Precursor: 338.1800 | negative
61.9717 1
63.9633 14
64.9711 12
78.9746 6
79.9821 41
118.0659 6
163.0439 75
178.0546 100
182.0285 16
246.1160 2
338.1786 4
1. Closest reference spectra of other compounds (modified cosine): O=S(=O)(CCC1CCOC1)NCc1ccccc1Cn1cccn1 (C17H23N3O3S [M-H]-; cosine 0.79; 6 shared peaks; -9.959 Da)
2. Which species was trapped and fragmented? [M-H]-
3. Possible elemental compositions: C18H29NO3S (+1.4 ppm), C14H29NO8 (-6.0 ppm), C17H32Cl2FN (-6.8 ppm), C18H26FNO4 (+7.9 ppm), C13H27F2N5OS (-9.3 ppm); 28 CHNOPSFCl formulas within 10 ppm
4. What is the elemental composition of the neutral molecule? C18H29NO3S
5. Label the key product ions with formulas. 178.0546 C6H12NO3S-; 163.0439 C6H11O3S-; 79.9821 H2NO2S-
6. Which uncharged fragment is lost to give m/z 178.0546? C12H16
7. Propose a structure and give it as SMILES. Cc1ccccc1C(CC(C)C)NS(=O)(=O)CC1CCOCC1
8. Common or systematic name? N-[3-methyl-1-(2-methylphenyl)butyl]-1-(oxan-4-yl)methanesulfonamide
9. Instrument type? Bruker timsTOF Pro 2
10. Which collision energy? 40 eV
11. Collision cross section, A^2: 182.3
